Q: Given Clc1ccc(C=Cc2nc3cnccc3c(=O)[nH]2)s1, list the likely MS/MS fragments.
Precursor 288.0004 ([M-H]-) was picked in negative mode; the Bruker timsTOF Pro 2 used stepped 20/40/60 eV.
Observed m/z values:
strong (>30%): 252.0247 [C13H6N3OS-] 288.0013 [C13H7ClN3OS-]
medium (5-30%): 183.0445 207.0431 208.0516 220.0517 251.0157
weak (<5%): 80.9809 [C4HS-] 81.9759 115.0297 131.9907 192.0568 223.0212
